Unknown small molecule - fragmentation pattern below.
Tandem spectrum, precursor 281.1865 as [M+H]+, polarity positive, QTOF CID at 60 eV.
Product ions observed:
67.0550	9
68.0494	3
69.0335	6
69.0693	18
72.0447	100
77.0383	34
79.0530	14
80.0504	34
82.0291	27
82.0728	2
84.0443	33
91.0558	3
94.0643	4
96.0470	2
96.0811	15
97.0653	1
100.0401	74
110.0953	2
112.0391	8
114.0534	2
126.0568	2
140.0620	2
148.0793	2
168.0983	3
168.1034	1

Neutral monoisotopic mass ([M+H]+): 281.1865 - 1.0073 = 280.1792 Da
Candidates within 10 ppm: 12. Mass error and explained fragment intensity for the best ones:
C15H24N2O3 +1.9 ppm, 97%
C9H25N6O2P +5.6 ppm, 65%
C13H21FN6 -7.0 ppm, 76%
C8H21FN8O2 +7.4 ppm, 75%
Under C15H24N2O3, m/z 100.0401 reads as C4H6NO2+; under C13H21FN6 it has no valid formula.
Since C15H24N2O3 explains more fragment intensity than any rival, it was chosen (+1.9 ppm, RDBE 5).
Subformula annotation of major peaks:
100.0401 C4H6NO2+, loss of C11H19NO
84.0443 C4H6NO+, loss of C11H19NO2
82.0291 C4H4NO+, loss of C11H21NO2
80.0504 C5H6N+, loss of C10H19NO3
77.0383 C6H5+, loss of C9H20N2O3
72.0447 C3H6NO+, loss of C12H19NO2
69.0693 C5H9+, loss of C10H16N2O3
Assigned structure O=C(CCC(=O)N1CC(O)(C2CC2)C1)NC1CCCC1; molecular formula C15H24N2O3.
